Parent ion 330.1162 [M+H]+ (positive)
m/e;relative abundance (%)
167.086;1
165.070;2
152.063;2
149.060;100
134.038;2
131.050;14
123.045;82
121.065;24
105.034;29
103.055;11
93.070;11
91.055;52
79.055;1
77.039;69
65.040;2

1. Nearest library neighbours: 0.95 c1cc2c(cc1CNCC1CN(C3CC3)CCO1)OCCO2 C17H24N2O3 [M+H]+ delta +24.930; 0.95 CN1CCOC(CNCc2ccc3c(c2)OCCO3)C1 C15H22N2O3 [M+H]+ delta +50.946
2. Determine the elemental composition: C18H19NO3S
3. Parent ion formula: C18H20NO3S+
4. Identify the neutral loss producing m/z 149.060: C9H11NOS
5. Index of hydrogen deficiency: 10
6. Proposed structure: O=C(CSCc1ccccc1)NCc1ccc2c(c1)OCCO2
7. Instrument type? Bruker timsTOF Pro 2
8. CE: 60 eV
9. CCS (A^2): 175.6
